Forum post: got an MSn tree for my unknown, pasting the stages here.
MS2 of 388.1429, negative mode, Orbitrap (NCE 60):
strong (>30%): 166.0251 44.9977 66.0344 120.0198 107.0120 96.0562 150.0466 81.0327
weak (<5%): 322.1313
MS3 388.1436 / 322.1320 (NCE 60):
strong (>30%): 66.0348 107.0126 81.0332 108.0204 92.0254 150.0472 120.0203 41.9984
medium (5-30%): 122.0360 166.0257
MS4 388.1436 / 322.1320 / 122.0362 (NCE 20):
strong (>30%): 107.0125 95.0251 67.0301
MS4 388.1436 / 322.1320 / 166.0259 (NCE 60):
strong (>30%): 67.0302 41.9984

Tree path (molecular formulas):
C15H20F2N5O5-, minus CH3FO2 gives C14H17FN5O3-, minus C9H13FN2O2 gives C5H4N3O-
Which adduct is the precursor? [M+HCOO]-. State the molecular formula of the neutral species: C14H19F2N5O3. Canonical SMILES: O=C(Cn1cc(NC(=O)N2CCC(F)(F)C2)cn1)N1CCOCC1.
